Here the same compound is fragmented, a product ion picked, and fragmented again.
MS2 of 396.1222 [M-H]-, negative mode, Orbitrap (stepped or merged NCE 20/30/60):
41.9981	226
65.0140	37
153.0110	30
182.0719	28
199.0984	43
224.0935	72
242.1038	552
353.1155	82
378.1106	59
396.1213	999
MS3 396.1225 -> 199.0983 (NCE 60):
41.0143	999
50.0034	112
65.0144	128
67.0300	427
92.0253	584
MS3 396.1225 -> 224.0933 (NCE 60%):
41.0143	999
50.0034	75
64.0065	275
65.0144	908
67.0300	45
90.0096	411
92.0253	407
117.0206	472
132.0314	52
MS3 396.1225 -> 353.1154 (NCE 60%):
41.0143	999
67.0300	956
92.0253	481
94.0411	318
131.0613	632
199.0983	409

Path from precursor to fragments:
C20H19ClN5O2- -(C9H8ClNO2)-> C11H11N4-
C20H19ClN5O2- -(C8H9ClO2)-> C12H10N5-
C20H19ClN5O2- -(CHNO)-> C19H18ClN4O-
Formula: C20H20ClN5O2
Smiles: NC(=O)c1cnc(NCCc2ccc(O)c(Cl)c2)nc1NCc1ccccc1
